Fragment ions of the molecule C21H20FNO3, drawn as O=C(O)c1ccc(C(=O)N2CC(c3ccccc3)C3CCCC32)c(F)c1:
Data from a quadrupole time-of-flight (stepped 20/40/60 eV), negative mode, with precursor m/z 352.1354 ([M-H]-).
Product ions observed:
75.0245 (5) (C6H3-)
184.0771 (6) (C12H10NO-)
220.0773 (13) (C15H10NO-)
260.1451 (5)
288.1405 (45)
308.1466 (100) (C20H19FNO-)
352.1364 (66) (C21H19FNO3-)
